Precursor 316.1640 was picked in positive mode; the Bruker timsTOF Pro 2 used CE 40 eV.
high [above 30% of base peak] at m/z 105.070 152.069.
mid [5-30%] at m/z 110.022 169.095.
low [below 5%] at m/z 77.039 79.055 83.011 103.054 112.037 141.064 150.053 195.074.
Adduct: [M+H]+
Formula: C15H20F3N3O
Smiles: CC(NC(=O)NC1CCN(CC(F)(F)F)C1)c1ccccc1
